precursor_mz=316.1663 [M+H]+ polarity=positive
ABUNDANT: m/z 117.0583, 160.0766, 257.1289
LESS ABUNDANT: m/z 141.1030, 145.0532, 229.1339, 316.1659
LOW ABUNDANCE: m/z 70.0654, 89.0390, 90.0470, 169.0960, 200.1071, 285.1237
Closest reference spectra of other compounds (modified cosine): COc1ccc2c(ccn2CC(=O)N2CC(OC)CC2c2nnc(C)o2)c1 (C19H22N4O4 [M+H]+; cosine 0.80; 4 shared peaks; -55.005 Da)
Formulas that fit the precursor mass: C17H21N3O3 (+2.3 ppm), C14H28ClF2NS (-2.8 ppm), C8H26N7O2PS (-5.1 ppm); 34 CHNOPSFCl formulas within 10 ppm
What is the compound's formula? C17H21N3O3
Annotated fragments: 257.1289 C15H17N2O2+; 229.1339 C14H17N2O+; 160.0766 C10H10NO+; 145.0532 C9H7NO+; 117.0583 C8H7N+
Moieties: amide, methoxy, benzene ring, indole, pyrrolidine
Suggested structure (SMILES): CNC(=O)C1CCCN1C(=O)Cn1ccc2cc(OC)ccc21
Name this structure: 1-[2-(5-methoxy-1H-indol-1-yl)acetyl]-N-methylpyrrolidine-2-carboxamide
Instrument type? Bruker timsTOF Pro 2
Which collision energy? 20/40/60 eV combined
Collision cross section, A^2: 174.6
